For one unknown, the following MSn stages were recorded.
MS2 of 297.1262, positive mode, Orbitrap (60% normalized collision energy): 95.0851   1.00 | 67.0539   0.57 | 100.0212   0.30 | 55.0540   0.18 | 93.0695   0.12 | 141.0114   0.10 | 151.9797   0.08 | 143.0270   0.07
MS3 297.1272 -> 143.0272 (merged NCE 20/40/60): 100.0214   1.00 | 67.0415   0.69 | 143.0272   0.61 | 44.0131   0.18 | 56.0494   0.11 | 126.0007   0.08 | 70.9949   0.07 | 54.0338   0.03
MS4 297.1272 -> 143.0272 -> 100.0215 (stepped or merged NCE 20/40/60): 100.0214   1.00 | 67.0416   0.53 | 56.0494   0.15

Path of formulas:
C14H21N2O3S+ -(C9H14O2)-> C5H7N2OS+ -(CHNO)-> C4H6NS+
{"adduct": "[M+H]+", "formula": "C14H20N2O3S", "smiles": "COC1(C(=O)Nc2csc(C(N)=O)c2)CCCCCC1"}
